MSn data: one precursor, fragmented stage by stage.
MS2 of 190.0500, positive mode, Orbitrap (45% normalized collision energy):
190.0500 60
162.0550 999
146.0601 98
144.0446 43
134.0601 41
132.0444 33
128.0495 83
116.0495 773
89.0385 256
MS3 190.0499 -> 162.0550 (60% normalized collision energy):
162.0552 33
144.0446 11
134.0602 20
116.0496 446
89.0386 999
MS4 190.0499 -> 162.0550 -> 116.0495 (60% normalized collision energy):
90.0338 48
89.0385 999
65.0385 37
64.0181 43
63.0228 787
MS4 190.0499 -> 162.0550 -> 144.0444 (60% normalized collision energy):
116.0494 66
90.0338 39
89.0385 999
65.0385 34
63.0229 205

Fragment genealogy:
C10H8NO3+ -(CO)-> C9H8NO2+ -(CH2O2)-> C8H6N+
C10H8NO3+ -(CO)-> C9H8NO2+ -(H2O)-> C9H6NO+
Q: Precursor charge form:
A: [M+H]+
Q: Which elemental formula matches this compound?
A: C10H7NO3
Q: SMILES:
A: O=C(O)c1ncc2ccccc2c1O
